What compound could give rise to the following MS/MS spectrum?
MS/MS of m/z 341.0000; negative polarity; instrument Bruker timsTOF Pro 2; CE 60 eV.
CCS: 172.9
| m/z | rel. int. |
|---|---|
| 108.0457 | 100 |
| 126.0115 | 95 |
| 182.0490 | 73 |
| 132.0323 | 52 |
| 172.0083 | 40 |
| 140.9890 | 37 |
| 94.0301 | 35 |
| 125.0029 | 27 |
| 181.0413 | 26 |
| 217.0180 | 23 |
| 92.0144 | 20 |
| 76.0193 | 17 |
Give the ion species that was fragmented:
[M-H]-
Formula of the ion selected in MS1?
C13H10ClN2O5S-
m/z 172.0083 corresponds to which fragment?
C6H6NO3S-
Neutral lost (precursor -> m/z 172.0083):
C7H4ClNO2
Assigned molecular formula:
C13H11ClN2O5S
Unsaturation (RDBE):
9
Annotation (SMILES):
COc1ccc(S(=O)(=O)Nc2ccc(Cl)c(C(=O)O)c2)cn1
